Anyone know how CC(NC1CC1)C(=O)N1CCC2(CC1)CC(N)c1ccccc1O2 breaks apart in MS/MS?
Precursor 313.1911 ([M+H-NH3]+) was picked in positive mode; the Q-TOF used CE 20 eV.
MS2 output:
strong (>30%): 185.0963 [C13H13O+] 313.1913 [C19H25N2O2+]
medium (5-30%): 84.0807 [C5H10N+] 86.0965 [C5H12N+] 129.1029 [C6H13N2O+] 141.1032 [C7H13N2O+] 152.0827 [C9H12O2+] 157.0657 [C11H9O+] 200.1075 [C13H14NO+] 202.1232 [C13H16NO+]
weak (<5%): 107.0493 [C7H7O+] 163.1245 [C10H15N2+]
